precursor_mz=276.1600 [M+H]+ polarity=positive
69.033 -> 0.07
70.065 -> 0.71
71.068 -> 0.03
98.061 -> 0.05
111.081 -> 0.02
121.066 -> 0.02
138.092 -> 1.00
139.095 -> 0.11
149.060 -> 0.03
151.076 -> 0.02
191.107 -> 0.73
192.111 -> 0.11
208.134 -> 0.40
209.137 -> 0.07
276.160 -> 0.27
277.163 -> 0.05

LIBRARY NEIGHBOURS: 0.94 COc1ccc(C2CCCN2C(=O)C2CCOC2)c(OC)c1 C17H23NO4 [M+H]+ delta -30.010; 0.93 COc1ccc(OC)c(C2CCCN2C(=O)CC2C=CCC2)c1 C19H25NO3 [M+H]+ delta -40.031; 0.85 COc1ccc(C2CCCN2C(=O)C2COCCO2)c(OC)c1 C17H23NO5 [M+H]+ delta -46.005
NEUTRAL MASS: 275.1521
FORMULA: C16H21NO3
PRECURSOR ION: C16H22NO3+
GROUPS: amide; methoxy; benzene ring; pyrrolidine
SMILES: COc1ccc(OC)c(C2CCCN2C(=O)C2CC2)c1
INSTRUMENT: Bruker timsTOF Pro 2
COLLISION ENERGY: 20 eV
CCS: 162.1
